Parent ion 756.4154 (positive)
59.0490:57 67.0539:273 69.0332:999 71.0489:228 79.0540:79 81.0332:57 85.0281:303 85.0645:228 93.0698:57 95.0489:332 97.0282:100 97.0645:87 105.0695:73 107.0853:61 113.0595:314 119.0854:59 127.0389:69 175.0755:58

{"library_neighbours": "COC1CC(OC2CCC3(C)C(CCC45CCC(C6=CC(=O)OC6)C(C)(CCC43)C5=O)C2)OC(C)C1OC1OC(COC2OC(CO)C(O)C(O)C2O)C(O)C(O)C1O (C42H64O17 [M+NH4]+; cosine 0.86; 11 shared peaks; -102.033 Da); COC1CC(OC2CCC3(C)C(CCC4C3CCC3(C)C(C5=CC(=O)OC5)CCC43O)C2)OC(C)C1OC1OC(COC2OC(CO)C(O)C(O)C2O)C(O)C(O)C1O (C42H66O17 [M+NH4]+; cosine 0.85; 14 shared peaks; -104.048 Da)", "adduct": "[M+NH4]+", "formula": "C38H58O14", "class": "Lipids and lipid-like molecules > Steroids and steroid derivatives > Steroid lactones", "smiles": "COC1CC(OC2CCC3(C)C(CCC4C3CCC3(C)C(C5=CC(=O)OC5)C(OC(C)=O)CC43O)C2)OC(C)C1OC1OC(CO)C(O)C(O)C1O", "name": "Urechitoxin", "reported_from": "Pentalinon luteum, Nerium oleander", "instrument": "Orbitrap ID-X", "collision_energy": "60% (normalized)"}
